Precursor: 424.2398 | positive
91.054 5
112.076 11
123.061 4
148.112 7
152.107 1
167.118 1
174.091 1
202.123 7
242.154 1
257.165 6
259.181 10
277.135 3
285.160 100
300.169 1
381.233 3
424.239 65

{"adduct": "[M+H]+", "candidate_formulas": "C19H38ClN3O3S (+0.7 ppm), C25H30FN3O2 (+0.8 ppm), C18H30FN9S (-0.9 ppm), C20H30F5N3O (+3.8 ppm), C23H38NO2PS (-8.4 ppm); 70 CHNOPSFCl formulas within 10 ppm", "formula": "C25H30FN3O2", "groups": "amide, urea, benzene ring, piperidine, aryl fluoride", "smiles": "Cc1cccc(F)c1CNC(=O)N1CCC(C(=O)N(Cc2ccccc2)C2CC2)CC1", "instrument": "Bruker timsTOF Pro 2", "collision_energy": "20 eV", "ccs": "199.2"}
